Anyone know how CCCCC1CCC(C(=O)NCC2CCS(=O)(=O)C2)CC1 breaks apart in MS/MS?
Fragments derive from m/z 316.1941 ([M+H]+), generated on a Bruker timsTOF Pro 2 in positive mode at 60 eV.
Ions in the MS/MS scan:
{69.0699, 41%} "C5H9+";
{79.0541, 6%} "C6H7+";
{81.0699, 3%} "C6H9+";
{83.0855, 100%} "C6H11+";
{97.1004, 23%} "C7H13+";
{133.0322, 25%} "C5H9O2S+";
{135.0300, 2%}
Ion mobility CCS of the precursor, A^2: 184.1
